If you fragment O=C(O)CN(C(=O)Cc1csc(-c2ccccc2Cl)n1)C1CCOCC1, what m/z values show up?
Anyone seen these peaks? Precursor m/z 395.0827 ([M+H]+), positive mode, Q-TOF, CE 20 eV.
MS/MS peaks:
160.0978 11 C7H14NO3+
207.9994 20 C10H7ClNS+
235.9943 14 C11H7ClNOS+
254.0045 37
311.0266 21 C13H12ClN2O3S+
349.0780 9 C17H18ClN2O2S+
377.0734 11 C18H18ClN2O3S+
395.0840 100 C18H20ClN2O4S+
Collision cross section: 191.8
